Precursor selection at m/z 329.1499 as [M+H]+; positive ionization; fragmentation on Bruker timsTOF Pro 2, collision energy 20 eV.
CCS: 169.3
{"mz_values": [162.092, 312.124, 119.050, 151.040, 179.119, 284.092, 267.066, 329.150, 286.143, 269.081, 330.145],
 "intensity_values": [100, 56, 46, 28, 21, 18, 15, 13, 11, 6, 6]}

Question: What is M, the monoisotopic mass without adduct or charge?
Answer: 328.1423
Question: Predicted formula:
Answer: C18H20N2O4
Question: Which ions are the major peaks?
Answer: 312.124 C18H18NO4+; 162.092 C10H12NO+; 119.050 C8H7O+
Question: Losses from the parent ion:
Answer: H3N (ammonia) to 312.124
Question: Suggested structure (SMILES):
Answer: COc1cccc(C(N)=O)c1OCc1cccc(C(=O)N(C)C)c1
